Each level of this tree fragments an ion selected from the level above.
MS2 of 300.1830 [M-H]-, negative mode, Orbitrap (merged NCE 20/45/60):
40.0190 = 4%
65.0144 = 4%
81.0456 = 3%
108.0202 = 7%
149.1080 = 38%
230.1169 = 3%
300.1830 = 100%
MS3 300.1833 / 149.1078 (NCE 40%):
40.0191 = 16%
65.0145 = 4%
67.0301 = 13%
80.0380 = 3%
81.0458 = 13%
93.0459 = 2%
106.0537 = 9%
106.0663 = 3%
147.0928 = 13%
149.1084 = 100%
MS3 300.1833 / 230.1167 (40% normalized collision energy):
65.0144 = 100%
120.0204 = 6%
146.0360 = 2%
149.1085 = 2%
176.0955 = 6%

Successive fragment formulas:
C16H22N5O-, minus C7H9N3O gives C9H13N2-
C16H22N5O-, minus C4H8N gives C12H14N4O-
FORMULA: C16H23N5O
SMILES: CC(C)n1cc(NC(=O)c2cc(C3CCCCC3)[nH]n2)cn1
NAME: 3-cyclohexyl-N-[1-(propan-2-yl)-1H-pyrazol-4-yl]-1H-pyrazole-5-carboxamide
